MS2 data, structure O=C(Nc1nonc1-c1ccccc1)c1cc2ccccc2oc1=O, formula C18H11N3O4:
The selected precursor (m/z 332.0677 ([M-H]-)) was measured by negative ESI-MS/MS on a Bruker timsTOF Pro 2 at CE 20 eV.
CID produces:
332.0675	66
229.0256	100
213.0304	47
212.0229	2
199.0271	4
189.0191	2
185.0362	10
157.0295	22
145.0416	2
145.0289	12
129.0340	14
117.0345	5
Ion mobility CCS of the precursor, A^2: 177.0
